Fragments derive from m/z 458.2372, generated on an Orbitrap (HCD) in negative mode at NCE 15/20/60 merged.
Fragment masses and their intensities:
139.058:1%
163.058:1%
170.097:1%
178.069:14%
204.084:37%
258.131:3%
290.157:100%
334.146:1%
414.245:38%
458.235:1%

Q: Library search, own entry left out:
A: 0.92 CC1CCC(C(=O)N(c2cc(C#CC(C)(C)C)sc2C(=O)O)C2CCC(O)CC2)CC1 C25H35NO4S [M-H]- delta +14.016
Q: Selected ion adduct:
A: [M-H]-
Q: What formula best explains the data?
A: C26H37NO4S
Q: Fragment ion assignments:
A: 414.245 C25H36NO2S-, 290.157 C17H24NOS-, 204.084 C12H14NS-, 178.069 C10H12NS-
Q: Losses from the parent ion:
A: CO2 (carbon dioxide) to 414.245
Q: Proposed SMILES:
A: COC1CCC(N(C(=O)C2CCC(C)CC2)c2cc(C3=CCCCC3)sc2C(=O)O)CC1
